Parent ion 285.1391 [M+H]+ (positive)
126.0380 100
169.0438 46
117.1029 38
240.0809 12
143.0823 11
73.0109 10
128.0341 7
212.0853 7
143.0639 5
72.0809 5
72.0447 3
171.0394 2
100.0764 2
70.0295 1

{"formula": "C12H20N4O2S", "fragments": "240.0809 C10H14N3O2S+; 169.0438 C7H9N2OS+; 143.0823 C6H11N2O2+; 126.0380 C6H8NS+; 117.1029 C5H13N2O+", "smiles": "Cc1csc(C(C)NC(=O)NC(C)C(=O)N(C)C)n1", "name": "(2S)-N,N-dimethyl-2-({[1-(4-methyl-1,3-thiazol-2-yl)ethyl]carbamoyl}amino)propanamide", "instrument": "Bruker timsTOF Pro 2", "collision_energy": "20/40/60 eV combined", "ccs": "161.4"}
